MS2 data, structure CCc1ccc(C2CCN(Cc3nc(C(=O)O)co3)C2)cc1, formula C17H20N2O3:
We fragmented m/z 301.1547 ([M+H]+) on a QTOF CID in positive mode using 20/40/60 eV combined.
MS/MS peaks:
(91.055,9) C7H7+,(115.055,4) C9H7+,(117.070,11) C9H9+,(119.086,19) C9H11+,(129.070,4) C10H9+,(130.078,5) C10H10+,(131.086,18) C10H11+,(159.117,9) C12H15+,(188.144,100) C13H18N+,(301.155,8) C17H21N2O3+
CCS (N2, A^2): 174.4
